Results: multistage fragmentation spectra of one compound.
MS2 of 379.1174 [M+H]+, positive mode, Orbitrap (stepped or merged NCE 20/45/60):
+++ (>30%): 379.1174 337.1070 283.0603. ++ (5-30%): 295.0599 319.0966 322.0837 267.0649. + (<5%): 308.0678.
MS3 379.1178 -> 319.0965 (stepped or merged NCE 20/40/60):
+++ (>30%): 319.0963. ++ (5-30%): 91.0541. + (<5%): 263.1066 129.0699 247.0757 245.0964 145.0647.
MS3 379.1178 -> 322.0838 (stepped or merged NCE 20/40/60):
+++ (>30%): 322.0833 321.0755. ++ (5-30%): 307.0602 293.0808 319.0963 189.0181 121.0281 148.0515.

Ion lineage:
C22H19O6+ -(C2H4O2)-> C20H15O4+
C22H19O6+ -(C3H5O)-> C19H14O5+
Question: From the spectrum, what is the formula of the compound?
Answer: C22H18O6
Question: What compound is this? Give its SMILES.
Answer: CC1(C)C=Cc2c(cc3occ(-c4ccc(OC(C)=O)cc4)c(=O)c3c2O)O1
Question: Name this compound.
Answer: Alpinumisoflavone acetate
